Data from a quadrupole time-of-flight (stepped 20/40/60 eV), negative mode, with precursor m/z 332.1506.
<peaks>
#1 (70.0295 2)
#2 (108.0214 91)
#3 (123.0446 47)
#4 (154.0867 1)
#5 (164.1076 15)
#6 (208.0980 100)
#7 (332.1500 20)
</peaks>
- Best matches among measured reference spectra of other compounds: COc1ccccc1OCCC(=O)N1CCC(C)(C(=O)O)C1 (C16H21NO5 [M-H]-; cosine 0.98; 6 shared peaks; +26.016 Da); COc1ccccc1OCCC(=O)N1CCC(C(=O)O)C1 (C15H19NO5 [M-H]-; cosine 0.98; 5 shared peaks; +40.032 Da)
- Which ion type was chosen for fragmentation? [M-H]-
- Give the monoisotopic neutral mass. 333.1576
- Which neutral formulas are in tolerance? C18H23NO5 (+0.8 ppm), C13H26F3NO3S (-2.0 ppm), C16H20FN5O2 (-6.7 ppm), C17H24N3O2P (-8.2 ppm); 38 CHNOPSFCl formulas within 10 ppm
- Which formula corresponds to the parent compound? C18H23NO5
- Translate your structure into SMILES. COc1ccccc1OCCC(=O)N1CC2CCCC2(C(=O)O)C1
